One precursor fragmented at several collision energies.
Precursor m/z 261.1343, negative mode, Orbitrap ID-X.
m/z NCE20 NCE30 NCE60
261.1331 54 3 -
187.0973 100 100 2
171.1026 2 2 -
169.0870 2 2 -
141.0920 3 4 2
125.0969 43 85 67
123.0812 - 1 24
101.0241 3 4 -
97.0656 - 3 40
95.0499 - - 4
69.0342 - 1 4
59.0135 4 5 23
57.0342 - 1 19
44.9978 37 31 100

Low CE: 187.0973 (C9H15O4-) most intense. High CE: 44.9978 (CHO2-) most intense.
1. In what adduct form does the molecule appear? [M+HCOO]-
2. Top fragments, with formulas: 187.0973 C9H15O4-, 125.0969 C8H13O-, 123.0812 C8H11O-, 97.0656 C6H9O-, 59.0135 C2H3O2-, 57.0342 C3H5O-, 44.9978 CHO2-
3. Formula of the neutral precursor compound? C11H20O4
4. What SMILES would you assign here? CCCCCC(O)C1CC(CO)OC1=O
5. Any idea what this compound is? 3-(1-hydroxyhexyl)-5-(hydroxymethyl)oxolan-2-one
